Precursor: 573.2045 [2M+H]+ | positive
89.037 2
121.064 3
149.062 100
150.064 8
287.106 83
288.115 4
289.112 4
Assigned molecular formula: C12H18N2O4S. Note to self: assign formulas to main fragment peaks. 287.106 C12H19N2O4S+. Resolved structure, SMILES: COCc1ccc(C(=O)NCCNS(C)(=O)=O)cc1. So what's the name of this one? N-(2-methanesulfonamidoethyl)-4-(methoxymethyl)benzamide. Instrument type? Bruker timsTOF Pro 2. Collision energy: 20/40/60 eV combined. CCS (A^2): 217.2.
